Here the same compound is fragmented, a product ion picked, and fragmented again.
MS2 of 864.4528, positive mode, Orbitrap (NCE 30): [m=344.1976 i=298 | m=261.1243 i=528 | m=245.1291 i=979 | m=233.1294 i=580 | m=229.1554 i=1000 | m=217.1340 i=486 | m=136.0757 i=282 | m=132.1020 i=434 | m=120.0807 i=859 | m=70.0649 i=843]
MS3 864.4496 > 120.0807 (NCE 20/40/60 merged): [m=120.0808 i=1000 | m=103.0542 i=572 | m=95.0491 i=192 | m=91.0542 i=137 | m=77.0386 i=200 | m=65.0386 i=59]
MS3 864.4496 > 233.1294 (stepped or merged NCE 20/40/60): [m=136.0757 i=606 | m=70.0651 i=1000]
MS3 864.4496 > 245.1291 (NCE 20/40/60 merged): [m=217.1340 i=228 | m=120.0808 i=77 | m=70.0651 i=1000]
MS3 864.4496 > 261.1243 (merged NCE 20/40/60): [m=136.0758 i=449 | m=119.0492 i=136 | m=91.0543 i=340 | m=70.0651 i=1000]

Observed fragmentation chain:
C44H62N7O11+ -(C36H52N6O11)-> C8H10N+
C44H62N7O11+ -(C31H45N5O9)-> C13H17N2O2+
C44H62N7O11+ -(C30H45N5O9)-> C14H17N2O2+
C44H62N7O11+ -(C30H45N5O8)-> C14H17N2O3+
{"adduct": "[M+H]+", "formula": "C44H61N7O11", "class": "Amino acids, peptides, and analogues", "name": "H-Tyr-Pro-Phe-Val-Glu-Pro-Ile-OH", "smiles": "CCC(C)C(NC(=O)C1CCCN1C(=O)C(CCC(=O)O)NC(=O)C(NC(=O)C(Cc1ccccc1)NC(=O)C1CCCN1C(=O)C(N)Cc1ccc(O)cc1)C(C)C)C(=O)O"}
